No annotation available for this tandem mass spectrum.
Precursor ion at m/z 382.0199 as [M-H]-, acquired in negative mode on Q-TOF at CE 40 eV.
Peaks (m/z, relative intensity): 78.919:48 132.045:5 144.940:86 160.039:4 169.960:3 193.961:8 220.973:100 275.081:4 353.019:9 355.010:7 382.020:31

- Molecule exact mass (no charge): 383.0269
- Which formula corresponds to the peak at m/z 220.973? C9H6BrN2-
- what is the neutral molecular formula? C18H14BrN3O2
- Which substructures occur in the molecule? amide, benzene ring, pyrazole, aryl bromide
- Compound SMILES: O=C(Nc1ccc2c(c1)COC2)c1cccc(-n2cc(Br)cn2)c1
